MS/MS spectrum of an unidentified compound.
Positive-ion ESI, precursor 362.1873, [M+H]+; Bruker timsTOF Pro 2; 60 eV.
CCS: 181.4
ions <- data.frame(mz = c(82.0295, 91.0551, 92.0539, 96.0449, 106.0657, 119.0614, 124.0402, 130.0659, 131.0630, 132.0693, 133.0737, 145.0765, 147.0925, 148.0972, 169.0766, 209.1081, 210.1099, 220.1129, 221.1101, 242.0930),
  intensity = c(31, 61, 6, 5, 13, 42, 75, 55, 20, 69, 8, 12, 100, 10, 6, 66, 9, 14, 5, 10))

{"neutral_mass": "361.1790", "fragments": "209.1081 C14H13N2+; 147.0925 C9H11N2+; 132.0693 C8H8N2+; 130.0659 C9H8N+; 124.0402 C6H6NO2+; 119.0614 C7H7N2+; 91.0551 C7H7+; 82.0295 C4H4NO+", "formula": "C22H23N3O2", "groups": "amide; aniline nitrogen; benzene ring", "name": "1-benzyl-5-(2,5-dimethyl-1,3-oxazole-4-carbonyl)-2,3,4,5-tetrahydro-1H-1,5-benzodiazepine", "smiles": "Cc1nc(C(=O)N2CCCN(Cc3ccccc3)c3ccccc32)c(C)o1"}
